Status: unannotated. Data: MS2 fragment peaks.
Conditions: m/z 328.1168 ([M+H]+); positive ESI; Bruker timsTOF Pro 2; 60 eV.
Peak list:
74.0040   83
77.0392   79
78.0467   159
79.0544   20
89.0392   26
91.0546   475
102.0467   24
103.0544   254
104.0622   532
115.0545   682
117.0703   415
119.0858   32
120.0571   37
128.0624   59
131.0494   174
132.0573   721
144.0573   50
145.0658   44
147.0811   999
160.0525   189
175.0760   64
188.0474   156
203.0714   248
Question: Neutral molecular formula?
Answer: C16H16F3NO3
Question: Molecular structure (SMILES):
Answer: COc1cc(C)cc2c(C)c(C(=O)N3CC(C(F)(F)F)C3)oc12
